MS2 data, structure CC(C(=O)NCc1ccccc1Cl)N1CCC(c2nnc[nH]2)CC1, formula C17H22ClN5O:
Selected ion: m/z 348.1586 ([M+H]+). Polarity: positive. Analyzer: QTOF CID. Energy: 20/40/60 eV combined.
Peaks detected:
strong (>30%): 179.1297 [C9H15N4+] 348.1592 [C17H23ClN5O+]
medium (5-30%): 110.0970 [C7H12N+] 122.0718 [C6H8N3+] 136.0874 [C7H10N3+]
weak (<5%): 108.0559 [C5H6N3+]
